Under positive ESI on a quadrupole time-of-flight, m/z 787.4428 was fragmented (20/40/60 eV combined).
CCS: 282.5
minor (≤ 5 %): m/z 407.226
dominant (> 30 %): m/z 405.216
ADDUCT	[2M+Na]+
NEUTRAL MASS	382.2256
FORMULA	C23H30N2O3
